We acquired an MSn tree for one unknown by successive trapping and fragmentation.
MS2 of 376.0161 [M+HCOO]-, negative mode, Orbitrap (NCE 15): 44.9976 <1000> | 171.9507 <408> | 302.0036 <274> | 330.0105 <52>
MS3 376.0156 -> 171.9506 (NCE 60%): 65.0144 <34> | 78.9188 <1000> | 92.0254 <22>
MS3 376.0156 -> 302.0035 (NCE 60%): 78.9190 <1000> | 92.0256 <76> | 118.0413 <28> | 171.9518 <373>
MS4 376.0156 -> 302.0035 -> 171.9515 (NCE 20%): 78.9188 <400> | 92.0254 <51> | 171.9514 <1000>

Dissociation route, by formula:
C13H11BrN7O2- -(C9H8N4O2)-> C4H3BrN3-
Formula	C12H10BrN7
Smiles	c1c(CNc2ncc(Br)cn2)nnn1-c1ccncc1
